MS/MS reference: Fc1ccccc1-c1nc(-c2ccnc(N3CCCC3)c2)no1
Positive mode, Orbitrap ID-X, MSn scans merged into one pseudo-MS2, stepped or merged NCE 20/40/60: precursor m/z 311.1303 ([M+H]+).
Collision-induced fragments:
strong (>30%): 190.097 311.130 [C17H16FN4O+]
medium (5-30%): 64.018 75.023 [C6H3+] 123.024 148.050 [C7H6N3O+] 188.082 269.083 [C14H10FN4O+]
weak (<5%): 55.054 [C4H7+] 91.029 [C5H3N2+] 123.035 174.103 309.115
